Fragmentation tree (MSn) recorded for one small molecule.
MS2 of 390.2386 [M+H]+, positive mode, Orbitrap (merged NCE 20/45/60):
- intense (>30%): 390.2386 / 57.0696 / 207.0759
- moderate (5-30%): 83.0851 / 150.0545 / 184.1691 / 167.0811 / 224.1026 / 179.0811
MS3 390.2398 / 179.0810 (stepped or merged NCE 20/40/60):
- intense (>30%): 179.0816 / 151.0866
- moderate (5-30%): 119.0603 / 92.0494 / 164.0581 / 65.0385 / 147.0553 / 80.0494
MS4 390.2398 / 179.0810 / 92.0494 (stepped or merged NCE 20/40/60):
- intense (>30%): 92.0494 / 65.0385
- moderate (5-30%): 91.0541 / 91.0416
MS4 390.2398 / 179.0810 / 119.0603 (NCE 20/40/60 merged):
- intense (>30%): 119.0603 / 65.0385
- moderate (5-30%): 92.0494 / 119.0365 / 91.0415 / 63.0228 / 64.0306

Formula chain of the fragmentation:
C21H32N3O4+, minus C12H21NO2 gives C9H11N2O2+, minus C3H5NO2 gives C6H6N+
C21H32N3O4+, minus C12H21NO2 gives C9H11N2O2+, minus C2H4O2 gives C7H7N2+
FORMULA	C21H31N3O4
SMILES	C1(C(C)(C)C)CCC(C(=O)NN=Cc2ccc(OCC(N)=O)c(OC)c2)CC1
